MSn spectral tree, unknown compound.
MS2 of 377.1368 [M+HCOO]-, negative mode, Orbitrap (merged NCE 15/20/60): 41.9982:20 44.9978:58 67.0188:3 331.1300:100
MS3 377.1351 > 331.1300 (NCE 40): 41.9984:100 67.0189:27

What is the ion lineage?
C18H21N2O7- -(CH2O2)-> C17H19N2O5-
FORMULA	C17H20N2O5
SMILES	COc1cc(OC)cc(C(=O)NCCCNC(=O)c2ccco2)c1
